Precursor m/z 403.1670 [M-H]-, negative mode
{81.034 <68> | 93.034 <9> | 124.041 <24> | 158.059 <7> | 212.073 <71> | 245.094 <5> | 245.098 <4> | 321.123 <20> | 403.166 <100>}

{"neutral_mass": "404.1736", "candidate_formulas": "C24H24N2O4 (+1.7 ppm), C14H31ClFN4O4P (-3.1 ppm), C18H32ClF3O2S (-5.2 ppm), C20H26FN4O2P (-8.6 ppm); 131 CHNOPSFCl formulas within 10 ppm", "formula": "C24H24N2O4", "smiles": "Cc1occc1C(=O)NC1CCN(C(=O)c2ccc(Oc3ccccc3)cc2)CC1", "instrument": "Bruker timsTOF Pro 2", "collision_energy": "40 eV", "ccs": "214.6"}
